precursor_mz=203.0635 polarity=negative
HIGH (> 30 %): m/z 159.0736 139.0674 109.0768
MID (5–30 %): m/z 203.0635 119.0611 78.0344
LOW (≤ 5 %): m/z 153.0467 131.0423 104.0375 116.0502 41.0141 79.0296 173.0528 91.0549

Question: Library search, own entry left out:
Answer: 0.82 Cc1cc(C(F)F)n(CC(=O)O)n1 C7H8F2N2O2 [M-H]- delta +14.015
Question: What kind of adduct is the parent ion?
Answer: [M-H]-
Question: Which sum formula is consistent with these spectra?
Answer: C8H10F2N2O2
Question: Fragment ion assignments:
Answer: 159.0736 C7H9F2N2-, 139.0674 C7H8FN2-, 109.0768 C6H9N2-
Question: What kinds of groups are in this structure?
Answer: carboxylic acid; pyrazole
Question: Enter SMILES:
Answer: Cc1nn(C(F)F)c(C)c1CC(=O)O
Question: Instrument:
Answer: Orbitrap ID-X
Question: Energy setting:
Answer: NCE 15/20/60 merged
